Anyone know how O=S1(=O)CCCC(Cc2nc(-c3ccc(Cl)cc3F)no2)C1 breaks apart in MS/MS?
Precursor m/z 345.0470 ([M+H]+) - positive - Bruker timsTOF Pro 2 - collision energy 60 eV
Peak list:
> 30 %: 79.0546,81.0704
5–30 %: 77.0389,97.0106,123.9951,147.0481,171.0123
≤ 5 %: 83.0857,128.9914,135.0363,136.0437
